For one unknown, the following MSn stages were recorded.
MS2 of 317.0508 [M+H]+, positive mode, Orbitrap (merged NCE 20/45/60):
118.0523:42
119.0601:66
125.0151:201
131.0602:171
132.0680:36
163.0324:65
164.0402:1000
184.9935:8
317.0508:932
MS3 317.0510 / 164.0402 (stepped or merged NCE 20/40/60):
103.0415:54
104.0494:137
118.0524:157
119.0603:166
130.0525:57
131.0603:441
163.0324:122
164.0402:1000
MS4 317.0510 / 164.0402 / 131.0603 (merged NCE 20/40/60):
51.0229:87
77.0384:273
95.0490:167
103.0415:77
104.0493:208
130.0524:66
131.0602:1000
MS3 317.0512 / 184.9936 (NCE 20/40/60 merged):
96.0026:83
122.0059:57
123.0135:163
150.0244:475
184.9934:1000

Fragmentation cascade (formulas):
C16H14ClN2OS+, minus C8H6ClO gives C8H8N2S+, minus HS gives C8H7N2+
1. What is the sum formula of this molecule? C16H13ClN2OS
2. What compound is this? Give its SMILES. Cn1c(SCC(=O)c2ccc(Cl)cc2)nc2ccccc21
